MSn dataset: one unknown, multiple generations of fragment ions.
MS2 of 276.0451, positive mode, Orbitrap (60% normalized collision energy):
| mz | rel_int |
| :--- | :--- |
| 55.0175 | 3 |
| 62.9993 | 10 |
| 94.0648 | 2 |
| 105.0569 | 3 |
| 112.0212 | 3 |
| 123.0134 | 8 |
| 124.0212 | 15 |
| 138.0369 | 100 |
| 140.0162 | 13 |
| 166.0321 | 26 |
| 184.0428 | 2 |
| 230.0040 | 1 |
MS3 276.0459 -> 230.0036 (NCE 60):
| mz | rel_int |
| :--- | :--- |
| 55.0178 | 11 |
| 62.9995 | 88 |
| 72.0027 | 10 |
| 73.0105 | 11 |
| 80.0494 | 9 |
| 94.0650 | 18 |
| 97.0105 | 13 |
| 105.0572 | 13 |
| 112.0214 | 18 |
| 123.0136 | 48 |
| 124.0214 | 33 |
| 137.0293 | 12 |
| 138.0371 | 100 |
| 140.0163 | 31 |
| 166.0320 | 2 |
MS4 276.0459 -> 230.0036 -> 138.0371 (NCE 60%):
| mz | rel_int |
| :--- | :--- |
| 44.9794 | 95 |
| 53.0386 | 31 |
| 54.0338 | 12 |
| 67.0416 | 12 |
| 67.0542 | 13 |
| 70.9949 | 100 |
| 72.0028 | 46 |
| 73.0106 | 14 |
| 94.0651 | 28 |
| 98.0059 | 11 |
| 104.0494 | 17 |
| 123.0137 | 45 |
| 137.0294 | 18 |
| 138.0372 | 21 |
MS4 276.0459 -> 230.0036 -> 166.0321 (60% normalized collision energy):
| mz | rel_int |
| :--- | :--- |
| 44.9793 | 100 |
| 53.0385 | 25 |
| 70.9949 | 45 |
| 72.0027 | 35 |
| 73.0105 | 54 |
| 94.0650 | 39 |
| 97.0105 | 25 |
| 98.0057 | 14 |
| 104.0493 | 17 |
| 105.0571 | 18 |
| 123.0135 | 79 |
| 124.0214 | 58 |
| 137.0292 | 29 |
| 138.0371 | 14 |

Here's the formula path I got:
C11H15ClNO3S+ -(C2H6O)-> C9H9ClNO2S+ -(C2HClO2)-> C7H8NS+
C11H15ClNO3S+ -(C2H6O)-> C9H9ClNO2S+ -(CHClO)-> C8H8NOS+
{"adduct": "[M+H]+", "formula": "C11H14ClNO3S", "smiles": "CCOC(=O)C(=C(O)C(C)Cl)c1nc(C)cs1"}
